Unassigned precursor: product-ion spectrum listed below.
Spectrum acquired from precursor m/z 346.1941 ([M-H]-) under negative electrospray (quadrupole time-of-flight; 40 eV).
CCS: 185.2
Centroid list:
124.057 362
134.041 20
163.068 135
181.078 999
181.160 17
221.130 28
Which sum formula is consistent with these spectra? C19H26FN3O2
Structure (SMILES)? c1c(F)ccc(C)c1NC(=O)CNC(=O)NC(C)C1CC2CCC1C2
